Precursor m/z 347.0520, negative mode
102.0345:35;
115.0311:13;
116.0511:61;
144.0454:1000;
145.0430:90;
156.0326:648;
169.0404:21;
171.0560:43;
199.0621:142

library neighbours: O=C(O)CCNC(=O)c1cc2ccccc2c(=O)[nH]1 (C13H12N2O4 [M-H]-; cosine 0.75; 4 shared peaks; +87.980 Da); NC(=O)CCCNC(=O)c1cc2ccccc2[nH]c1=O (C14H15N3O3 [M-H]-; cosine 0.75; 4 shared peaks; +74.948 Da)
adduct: [M-H]-
neutral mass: 348.0589
formula: C16H11ClF2N4O
precursor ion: C16H10ClF2N4O-
fragments: 199.0621 C10H7N4O-, 102.0345 C7H4N-
groups: amide, benzene ring, aryl fluoride, aryl chloride
smiles: c1(Cl)cc(F)c(F)cc1C(=O)Nc1ccccc1-c1nc(C)n[nH]1
instrument: Bruker timsTOF Pro 2
collision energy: 60 eV
ccs: 175.2
